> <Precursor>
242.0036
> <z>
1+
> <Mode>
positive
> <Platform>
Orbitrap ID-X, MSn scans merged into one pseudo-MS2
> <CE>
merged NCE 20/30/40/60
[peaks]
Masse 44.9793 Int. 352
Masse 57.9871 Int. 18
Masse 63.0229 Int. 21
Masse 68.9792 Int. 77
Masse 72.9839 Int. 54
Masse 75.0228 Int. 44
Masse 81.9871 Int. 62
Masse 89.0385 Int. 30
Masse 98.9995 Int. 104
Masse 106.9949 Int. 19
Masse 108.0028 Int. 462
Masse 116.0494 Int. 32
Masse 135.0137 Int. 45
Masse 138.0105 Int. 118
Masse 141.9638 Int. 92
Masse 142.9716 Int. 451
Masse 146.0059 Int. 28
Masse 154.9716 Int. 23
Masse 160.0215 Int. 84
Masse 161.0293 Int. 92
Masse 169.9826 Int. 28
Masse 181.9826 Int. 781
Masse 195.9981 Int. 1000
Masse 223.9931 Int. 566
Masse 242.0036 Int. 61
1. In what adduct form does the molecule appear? [M+H]+
2. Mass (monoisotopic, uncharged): 240.9964
3. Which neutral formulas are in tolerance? C9H8NO3PS (+0.3 ppm), C10H8ClNO2S (-0.4 ppm), C5H5F2N3O4S (-2.3 ppm), C7H6ClF2NO4 (+4.1 ppm), C6H6F2NO5P (+4.8 ppm); 11 CHNOPSFCl formulas within 5 ppm
4. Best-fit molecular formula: C10H8ClNO2S
5. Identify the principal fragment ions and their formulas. 223.9931 C10H7ClNOS+, 195.9981 C9H7ClNS+, 181.9826 C8H5ClNS+, 161.0293 C9H7NS+, 160.0215 C9H6NS+, 135.0137 C7H5NS+
6. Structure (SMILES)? Clc1ccc2sc(CCC(=O)O)nc2c1
